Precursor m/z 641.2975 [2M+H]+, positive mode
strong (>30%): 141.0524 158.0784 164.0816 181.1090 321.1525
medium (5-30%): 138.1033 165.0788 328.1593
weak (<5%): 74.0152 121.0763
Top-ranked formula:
C16H18F2N4O
Which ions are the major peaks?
321.1525 C16H19F2N4O+, 164.0816 C8H10N3O+
What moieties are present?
urea, benzene ring, pyrazole, aryl fluoride
Annotation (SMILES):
CC(NC(=O)NC1CCc2cn[nH]c2C1)c1c(F)cccc1F
Instrument:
Bruker timsTOF Pro 2
CE:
40 eV
CCS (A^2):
237.0
